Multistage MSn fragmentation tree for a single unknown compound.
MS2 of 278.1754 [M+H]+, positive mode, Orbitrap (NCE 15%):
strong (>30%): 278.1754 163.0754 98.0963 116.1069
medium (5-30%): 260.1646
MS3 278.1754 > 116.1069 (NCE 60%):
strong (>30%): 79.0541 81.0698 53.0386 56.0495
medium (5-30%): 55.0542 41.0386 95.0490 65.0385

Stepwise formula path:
C16H24NO3+ -(C10H10O2)-> C6H14NO+
Q: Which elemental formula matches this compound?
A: C16H23NO3
Q: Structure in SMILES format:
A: CC(C)c1ccc(C(=O)NC2CCCCC2O)c(O)c1
